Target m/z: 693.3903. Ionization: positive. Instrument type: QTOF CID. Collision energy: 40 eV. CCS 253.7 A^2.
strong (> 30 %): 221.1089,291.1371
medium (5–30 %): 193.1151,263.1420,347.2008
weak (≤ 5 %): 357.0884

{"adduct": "[2M+H]+", "formula": "C17H23FN6O", "smiles": "CC(C)(C)n1nnnc1CN1CCN(Cc2cccc(F)c2)C(=O)C1"}
